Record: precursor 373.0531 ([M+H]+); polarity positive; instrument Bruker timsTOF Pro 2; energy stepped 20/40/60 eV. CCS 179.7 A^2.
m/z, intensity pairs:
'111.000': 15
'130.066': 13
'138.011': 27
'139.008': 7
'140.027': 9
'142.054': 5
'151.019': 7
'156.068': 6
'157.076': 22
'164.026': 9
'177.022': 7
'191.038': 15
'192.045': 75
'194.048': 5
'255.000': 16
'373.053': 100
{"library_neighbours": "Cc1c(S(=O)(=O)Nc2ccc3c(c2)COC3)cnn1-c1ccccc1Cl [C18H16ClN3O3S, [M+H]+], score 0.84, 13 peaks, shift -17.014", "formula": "C17H13ClN4O2S", "fragments": "255.000 C10H8ClN2O2S+; 191.038 C10H8ClN2+; 157.076 C10H9N2+", "smiles": "Cc1c(S(=O)(=O)Nc2ccccc2C#N)cnn1-c1ccccc1Cl"}
